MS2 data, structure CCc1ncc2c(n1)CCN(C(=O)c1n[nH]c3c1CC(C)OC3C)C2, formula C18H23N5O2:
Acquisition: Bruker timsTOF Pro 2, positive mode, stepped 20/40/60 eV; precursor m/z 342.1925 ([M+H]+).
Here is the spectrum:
342.1942(100) C18H24N5O2+, 179.0824(28) C9H11N2O2+, 135.0562(22) C7H7N2O+, 147.0927(18) C9H11N2+, 120.0818(11) C8H10N+, 164.1189(10) C9H14N3+, 135.0928(7) C8H11N2+, 270.1250(5)
CCS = 192.4
